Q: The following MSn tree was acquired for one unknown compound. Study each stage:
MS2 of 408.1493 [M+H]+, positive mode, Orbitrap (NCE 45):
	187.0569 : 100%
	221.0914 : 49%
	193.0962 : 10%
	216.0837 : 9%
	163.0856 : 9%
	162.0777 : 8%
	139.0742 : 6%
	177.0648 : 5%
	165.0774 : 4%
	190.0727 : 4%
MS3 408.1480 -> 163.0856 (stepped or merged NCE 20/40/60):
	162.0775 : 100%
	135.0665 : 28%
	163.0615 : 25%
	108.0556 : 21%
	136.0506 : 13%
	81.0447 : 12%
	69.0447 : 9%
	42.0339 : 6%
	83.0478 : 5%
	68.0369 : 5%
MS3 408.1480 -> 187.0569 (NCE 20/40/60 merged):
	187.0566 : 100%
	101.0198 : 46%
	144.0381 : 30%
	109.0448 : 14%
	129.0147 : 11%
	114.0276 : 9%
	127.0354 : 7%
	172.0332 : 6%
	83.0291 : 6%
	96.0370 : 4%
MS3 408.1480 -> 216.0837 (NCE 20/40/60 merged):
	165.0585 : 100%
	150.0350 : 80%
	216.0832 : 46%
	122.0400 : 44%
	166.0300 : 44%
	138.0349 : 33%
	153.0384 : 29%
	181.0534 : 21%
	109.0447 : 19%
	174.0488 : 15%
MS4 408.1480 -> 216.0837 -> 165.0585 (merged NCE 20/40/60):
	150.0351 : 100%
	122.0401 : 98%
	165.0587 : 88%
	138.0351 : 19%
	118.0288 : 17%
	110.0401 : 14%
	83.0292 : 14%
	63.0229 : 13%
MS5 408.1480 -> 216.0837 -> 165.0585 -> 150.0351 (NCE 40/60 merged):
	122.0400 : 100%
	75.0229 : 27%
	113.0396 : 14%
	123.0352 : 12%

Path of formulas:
C18H20F2N5O4+ -(C9H11N5O2)-> C9H9F2O2+
{"formula": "C18H19F2N5O4", "smiles": "COc1cc(OC)c(F)c(COc2cnc(Nc3cnn(CCO)c3)nc2)c1F"}
